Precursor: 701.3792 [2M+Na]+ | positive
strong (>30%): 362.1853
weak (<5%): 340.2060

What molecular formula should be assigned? C20H25N3O2
Proposed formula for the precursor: C40H50N6NaO4+
Instrument: Bruker timsTOF Pro 2
Energy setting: 20 eV
CCS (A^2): 253.0
